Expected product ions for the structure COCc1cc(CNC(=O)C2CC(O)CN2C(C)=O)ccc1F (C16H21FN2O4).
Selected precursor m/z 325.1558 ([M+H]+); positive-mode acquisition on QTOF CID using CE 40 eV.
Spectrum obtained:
86.0598: 100; 123.0607: 63; 206.0983: 25; 128.0709: 22; 68.0493: 12; 138.0718: 12; 153.0717: 6; 159.0813: 5; 103.0545: 5; 186.0912: 5; 131.0859: 5; 223.1247: 4; 139.0553: 3; 168.0807: 2
